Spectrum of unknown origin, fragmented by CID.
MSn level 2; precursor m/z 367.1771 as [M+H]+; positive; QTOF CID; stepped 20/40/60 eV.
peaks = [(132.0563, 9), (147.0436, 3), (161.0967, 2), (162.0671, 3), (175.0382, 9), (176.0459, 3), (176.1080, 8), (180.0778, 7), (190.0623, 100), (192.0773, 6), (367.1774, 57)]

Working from [M+H]+: M = 367.1771 - 1.0073 = 366.1698 Da.
65 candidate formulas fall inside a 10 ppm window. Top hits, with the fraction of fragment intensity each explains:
C13H22N10OS -0.1 ppm, 100%
C17H23FN4O4 -1.4 ppm, 100%
C20H22N4O3 +1.7 ppm, 100%
C18H27N2O4P -2.8 ppm, 100%
Coverage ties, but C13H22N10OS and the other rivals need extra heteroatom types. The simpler C20H22N4O3 is right (+1.7 ppm; RDBE 12).
Interpreting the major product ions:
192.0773 C9H10N3O2+, loss of C11H13NO
190.0623 C9H8N3O2+, loss of C11H15NO
176.1080 C11H14NO+, loss of C9H9N3O2
162.0671 C8H8N3O+, loss of C12H15NO2
132.0563 C7H6N3+, loss of C13H17NO3
Suggested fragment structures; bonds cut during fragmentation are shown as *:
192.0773 *C(=O)c1cnc2c(cnn2C)c1OC
190.0623 *C(=O)c1cnc2c(cnn2C)c1OC
176.1080 *N1CCCC1c1ccc(OC)cc1
162.0671 *c1cnc2c(cnn2C)c1OC
Assigned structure COc1ccc(C2CCCN2C(=O)c2cnc3c(cnn3C)c2OC)cc1; molecular formula C20H22N4O3.
Because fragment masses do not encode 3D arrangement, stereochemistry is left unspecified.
